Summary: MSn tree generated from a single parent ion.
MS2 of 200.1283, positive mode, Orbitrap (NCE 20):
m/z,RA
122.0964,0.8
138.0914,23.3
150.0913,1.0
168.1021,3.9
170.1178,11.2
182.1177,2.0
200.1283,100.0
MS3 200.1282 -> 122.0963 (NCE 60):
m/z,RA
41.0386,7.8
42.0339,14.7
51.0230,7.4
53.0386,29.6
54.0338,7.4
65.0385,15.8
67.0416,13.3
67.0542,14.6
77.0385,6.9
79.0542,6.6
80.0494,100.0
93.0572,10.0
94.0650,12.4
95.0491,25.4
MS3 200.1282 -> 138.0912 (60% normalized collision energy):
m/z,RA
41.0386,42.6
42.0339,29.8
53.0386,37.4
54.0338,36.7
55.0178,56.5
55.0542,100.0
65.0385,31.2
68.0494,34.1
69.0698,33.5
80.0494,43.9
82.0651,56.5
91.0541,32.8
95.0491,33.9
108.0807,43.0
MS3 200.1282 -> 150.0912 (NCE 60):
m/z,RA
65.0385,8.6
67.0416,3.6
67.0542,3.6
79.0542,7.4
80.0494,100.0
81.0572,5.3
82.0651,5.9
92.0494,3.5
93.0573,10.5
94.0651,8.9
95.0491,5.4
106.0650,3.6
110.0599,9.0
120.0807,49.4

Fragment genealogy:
C10H18NO3+ -(C2H6O3)-> C8H12N+
C10H18NO3+ -(C2H6O2)-> C8H12NO+
C10H18NO3+ -(CH6O2)-> C9H12NO+
- In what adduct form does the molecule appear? [M+H]+
- State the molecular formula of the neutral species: C10H17NO3
- SMILES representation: COCC1(CO)C(=O)C2CCN1CC2
